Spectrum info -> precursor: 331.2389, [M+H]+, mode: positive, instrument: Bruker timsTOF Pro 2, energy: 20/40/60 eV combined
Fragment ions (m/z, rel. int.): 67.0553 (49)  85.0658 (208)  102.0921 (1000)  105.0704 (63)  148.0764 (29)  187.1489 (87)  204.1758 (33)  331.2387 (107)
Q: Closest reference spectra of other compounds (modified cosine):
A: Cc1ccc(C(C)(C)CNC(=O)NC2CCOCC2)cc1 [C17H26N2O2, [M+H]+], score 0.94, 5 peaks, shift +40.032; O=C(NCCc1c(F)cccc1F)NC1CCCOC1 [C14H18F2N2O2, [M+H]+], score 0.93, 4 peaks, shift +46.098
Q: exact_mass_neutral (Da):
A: 330.2307
Q: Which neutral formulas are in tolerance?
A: C20H30N2O2 (+2.7 ppm), C17H34N2O2S (-7.5 ppm), C15H28F2N6 (-8.3 ppm), C17H31F5 (-9.0 ppm); 13 CHNOPSFCl formulas within 10 ppm
Q: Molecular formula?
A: C20H30N2O2
Q: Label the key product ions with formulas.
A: 187.1489 C14H19+; 102.0921 C5H12NO+; 85.0658 C5H9O+
Q: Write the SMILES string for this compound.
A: O=C(NCCc1ccc(C2CCCCC2)cc1)NC1CCOCC1
